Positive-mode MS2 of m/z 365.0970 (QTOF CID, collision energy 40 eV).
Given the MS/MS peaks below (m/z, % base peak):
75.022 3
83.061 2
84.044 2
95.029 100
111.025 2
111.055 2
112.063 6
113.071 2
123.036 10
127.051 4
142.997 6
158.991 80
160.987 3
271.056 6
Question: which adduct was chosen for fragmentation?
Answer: [M+H]+
Question: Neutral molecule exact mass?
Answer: 364.0893
Question: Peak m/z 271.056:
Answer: C11H12FN2O3S+
Question: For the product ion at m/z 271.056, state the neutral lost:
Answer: C6H6O
Question: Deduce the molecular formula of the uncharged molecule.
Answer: C17H17FN2O4S
Question: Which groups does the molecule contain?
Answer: sulfonamide; carbamate; benzene ring; piperazine; aryl fluoride
Question: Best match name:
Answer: phenyl 4-(4-fluorobenzenesulfonyl)piperazine-1-carboxylate
Question: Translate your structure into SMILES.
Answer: O=C(Oc1ccccc1)N1CCN(S(=O)(=O)c2ccc(F)cc2)CC1
